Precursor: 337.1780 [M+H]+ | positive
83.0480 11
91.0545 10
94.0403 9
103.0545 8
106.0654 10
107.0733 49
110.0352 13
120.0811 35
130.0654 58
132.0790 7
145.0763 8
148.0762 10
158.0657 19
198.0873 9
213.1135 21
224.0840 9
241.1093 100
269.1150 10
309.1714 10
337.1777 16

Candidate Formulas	C18H20N6O (+2.6 ppm), C10H21F5N6O (+3.0 ppm), C23H22F2 (+5.3 ppm); 39 CHNOPSFCl formulas within 10 ppm
Formula	C18H20N6O
Fragments	120.0811 C8H10N+, 110.0352 C4H4N3O+, 107.0733 C7H9N+, 106.0654 C7H8N+, 91.0545 C7H7+
Groups	amide, benzene ring, pyrazole
Smiles	Cc1cccc(-n2cc(C(=O)Nc3ccnn3C3CCCC3)nn2)c1
Name	N-(1-cyclopentyl-1H-pyrazol-5-yl)-1-(3-methylphenyl)-1H-1,2,3-triazole-4-carboxamide
Instrument	Bruker timsTOF Pro 2
Collision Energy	stepped 20/40/60 eV
Ccs	189.7
